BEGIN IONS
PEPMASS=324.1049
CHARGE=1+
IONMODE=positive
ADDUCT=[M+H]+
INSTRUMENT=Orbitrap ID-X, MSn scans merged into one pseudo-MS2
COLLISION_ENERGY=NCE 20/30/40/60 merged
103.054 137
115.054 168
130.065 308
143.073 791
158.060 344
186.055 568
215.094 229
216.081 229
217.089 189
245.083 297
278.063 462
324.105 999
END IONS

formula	C19H17NO2S
smiles	c1ccccc1SCc1nc2ccccc2cc1C(=O)OCC
